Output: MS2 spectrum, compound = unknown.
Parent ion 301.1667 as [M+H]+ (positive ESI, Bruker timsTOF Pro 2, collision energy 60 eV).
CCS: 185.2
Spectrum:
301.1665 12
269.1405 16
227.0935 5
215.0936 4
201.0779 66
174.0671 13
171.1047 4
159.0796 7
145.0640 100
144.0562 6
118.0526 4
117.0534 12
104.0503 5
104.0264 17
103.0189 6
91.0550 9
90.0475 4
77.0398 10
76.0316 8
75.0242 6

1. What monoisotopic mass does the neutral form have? 300.1586
2. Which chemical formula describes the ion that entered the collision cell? C16H21N4O2+
3. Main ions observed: 269.1405 C15H17N4O+, 201.0779 C10H9N4O+, 145.0640 C10H9O+
4. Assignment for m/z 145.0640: C10H9O+
5. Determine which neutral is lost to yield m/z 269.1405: CH4O
6. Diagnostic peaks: 77.0398 = phenyl
7. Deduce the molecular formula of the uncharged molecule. C16H20N4O2
8. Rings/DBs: 9
9. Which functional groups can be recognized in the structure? amide; alcohol; benzene ring; piperidine
10. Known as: 3,3-dimethyl-1-[4-(4H-1,2,4-triazol-4-yl)benzoyl]piperidin-4-ol
11. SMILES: CC1(C)CN(C(=O)c2ccc(-n3cnnc3)cc2)CCC1O
